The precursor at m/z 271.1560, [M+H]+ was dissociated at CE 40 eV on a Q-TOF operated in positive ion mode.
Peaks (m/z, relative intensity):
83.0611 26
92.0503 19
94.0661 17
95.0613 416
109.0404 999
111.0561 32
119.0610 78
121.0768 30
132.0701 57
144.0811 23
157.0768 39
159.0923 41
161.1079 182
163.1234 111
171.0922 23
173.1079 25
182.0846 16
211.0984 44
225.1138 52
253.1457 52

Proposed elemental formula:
C15H18N4O
Which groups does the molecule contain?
amide, aniline nitrogen, benzene ring, pyrrolidine, pyrazole
Molecular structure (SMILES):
Cc1cc(C(=O)Nc2ccccc2N2CCCC2)[nH]n1
Best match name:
3-methyl-N-[2-(pyrrolidin-1-yl)phenyl]-1H-pyrazole-5-carboxamide
